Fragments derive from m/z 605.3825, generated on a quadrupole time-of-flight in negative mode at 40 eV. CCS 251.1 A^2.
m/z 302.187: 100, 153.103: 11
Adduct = [2M-H]-
Formula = C17H25N3O2
Fragments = 302.187 C17H24N3O2-, 153.103 C8H13N2O-
Groups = amide; pyrazole
Smiles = CC(C)Cn1[nH]c(CC(=O)NC2C3C4CCC(C4)C23)cc1=O
